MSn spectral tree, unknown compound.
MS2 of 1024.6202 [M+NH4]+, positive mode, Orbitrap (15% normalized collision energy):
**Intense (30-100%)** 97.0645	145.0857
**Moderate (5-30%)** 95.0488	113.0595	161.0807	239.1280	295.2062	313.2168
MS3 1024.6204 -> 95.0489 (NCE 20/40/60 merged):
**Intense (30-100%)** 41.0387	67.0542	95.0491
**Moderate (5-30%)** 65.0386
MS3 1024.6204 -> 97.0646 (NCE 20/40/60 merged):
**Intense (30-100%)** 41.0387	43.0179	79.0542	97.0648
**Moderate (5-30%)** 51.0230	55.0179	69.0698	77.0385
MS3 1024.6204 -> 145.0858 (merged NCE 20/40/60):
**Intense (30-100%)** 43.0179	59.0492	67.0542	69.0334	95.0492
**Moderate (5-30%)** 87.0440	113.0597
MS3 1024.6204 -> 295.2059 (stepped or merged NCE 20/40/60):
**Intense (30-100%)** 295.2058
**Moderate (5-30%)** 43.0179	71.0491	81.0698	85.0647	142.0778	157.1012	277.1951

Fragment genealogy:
C54H90NO17+ -(C48H83NO16)-> C6H7O+
C54H90NO17+ -(C48H81NO16)-> C6H9O+
C54H90NO17+ -(C47H77NO14)-> C7H13O3+
{"formula": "C54H86O17", "class": "Steroidal glycosides", "np_class": "Terpenoids / Steroids", "smiles": "CC=C(C)C(=O)OC1CC2C(CC=C3CC(OC4CC(OC)C(OC5CC(OC)C(OC6CC(OC)C(OC7CC(OC)C(O)C(C)O7)C(C)O6)C(C)O5)C(C)O4)CCC32C)C2(O)CCC(C(C)=O)C12C"}
